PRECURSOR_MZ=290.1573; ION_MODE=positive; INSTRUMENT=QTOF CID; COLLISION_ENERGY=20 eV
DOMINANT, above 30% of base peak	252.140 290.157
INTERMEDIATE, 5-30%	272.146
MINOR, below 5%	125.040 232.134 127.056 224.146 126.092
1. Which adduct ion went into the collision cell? [M+H]+
2. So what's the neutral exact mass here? 289.1489
3. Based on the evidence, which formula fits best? C14H21F2NO3
4. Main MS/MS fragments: 272.146 C14H20F2NO2+
5. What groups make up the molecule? amide, alcohol, piperidine
6. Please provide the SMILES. FC(F)(C(=O)N1CCC2OCCC2C1)C1(O)CCCC1
